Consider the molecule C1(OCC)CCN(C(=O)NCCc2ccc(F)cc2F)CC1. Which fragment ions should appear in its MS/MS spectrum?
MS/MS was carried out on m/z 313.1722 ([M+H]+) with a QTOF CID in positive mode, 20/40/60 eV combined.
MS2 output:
mz,intensity,formula
313.173,29,C16H23F2N2O2+
267.131,38,C14H17F2N2O+
156.103,75,C8H14NO2+
141.052,11,C8H7F2+
130.123,24,C7H16NO+
128.071,50,C6H10NO2+
121.045,6,
112.113,11,C7H14N+
110.061,3,
101.040,9,
84.082,100,C5H10N+
